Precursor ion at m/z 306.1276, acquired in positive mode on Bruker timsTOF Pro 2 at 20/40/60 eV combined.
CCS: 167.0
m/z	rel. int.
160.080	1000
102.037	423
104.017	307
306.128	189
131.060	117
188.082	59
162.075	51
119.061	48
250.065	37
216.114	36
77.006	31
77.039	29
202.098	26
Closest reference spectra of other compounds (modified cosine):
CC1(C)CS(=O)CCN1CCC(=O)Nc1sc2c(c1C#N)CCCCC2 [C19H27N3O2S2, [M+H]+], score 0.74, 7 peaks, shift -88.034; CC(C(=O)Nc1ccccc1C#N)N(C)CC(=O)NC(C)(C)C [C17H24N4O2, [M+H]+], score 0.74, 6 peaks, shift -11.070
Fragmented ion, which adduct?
[M+H]+
Neutral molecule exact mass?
305.1198
Formulas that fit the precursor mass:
C8H19N9S2 (-0.5 ppm), C11H22ClF2NO4 (-0.7 ppm), C15H19N3O2S (+1.7 ppm), C12H23ClF3NS (+3.7 ppm), C12H17F2N3O4 (+5.3 ppm); 39 CHNOPSFCl formulas within 10 ppm
Write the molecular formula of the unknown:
C15H19N3O2S
Substructure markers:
77.039 = phenyl
Substructures:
tertiary amine; benzene ring
SMILES:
CC1(C)CS(=O)CCN1Cc1nc(-c2ccccc2)no1
